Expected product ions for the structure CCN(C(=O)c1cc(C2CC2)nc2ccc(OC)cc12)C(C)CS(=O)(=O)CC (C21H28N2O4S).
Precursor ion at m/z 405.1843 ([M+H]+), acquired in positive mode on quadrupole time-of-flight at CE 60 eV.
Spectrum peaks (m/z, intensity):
212.1075/100
199.0996/90
213.1146/84
226.1233/79
183.1050/52
198.0920/42 "C13H12NO+"
240.1382/35
283.1442/28 "C17H19N2O2+"
184.1109/27 "C13H14N+"
185.0838/21
156.0810/17 "C11H10N+"
155.0734/14
184.0753/14 "C12H10NO+"
157.0888/12 "C11H11N+"
183.0682/11
255.1128/10 "C15H15N2O2+"
182.0967/9 "C13H12N+"
271.1437/9 "C16H19N2O2+"
255.1486/9 "C16H19N2O+"
224.1077/8 "C15H14NO+"
